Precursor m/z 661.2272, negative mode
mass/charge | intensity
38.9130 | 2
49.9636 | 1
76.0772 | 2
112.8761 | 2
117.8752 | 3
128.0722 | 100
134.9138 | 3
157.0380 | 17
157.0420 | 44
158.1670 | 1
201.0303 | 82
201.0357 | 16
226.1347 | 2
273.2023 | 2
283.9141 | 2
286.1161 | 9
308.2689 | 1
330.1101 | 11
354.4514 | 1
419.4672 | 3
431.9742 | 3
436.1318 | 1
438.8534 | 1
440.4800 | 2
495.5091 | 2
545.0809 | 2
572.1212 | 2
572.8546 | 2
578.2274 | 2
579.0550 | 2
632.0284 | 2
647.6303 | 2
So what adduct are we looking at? [2M-H]-
Molecular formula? C16H17N3O5
What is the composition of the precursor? C32H33N6O10-
Molecular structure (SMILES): CC1(C(=O)O)CCN(C(=O)Cn2c(=O)[nH]c3ccccc3c2=O)C1
Which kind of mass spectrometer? Bruker timsTOF Pro 2
CE: 60 eV
CCS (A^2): 285.8
